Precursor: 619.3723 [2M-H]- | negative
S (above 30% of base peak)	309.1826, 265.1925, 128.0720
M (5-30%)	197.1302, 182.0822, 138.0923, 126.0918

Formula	C16H26N2O4
Fragments	309.1826 C16H25N2O4-, 265.1925 C15H25N2O2-, 128.0720 C6H10NO2-
Smiles	O=C(O)C1CCCN(C(=O)CCNC(=O)C2CCCCC2)C1
Name	1-[3-(cyclohexylformamido)propanoyl]piperidine-3-carboxylic acid
Instrument	Bruker timsTOF Pro 2
Collision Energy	60 eV
Ccs	249.1
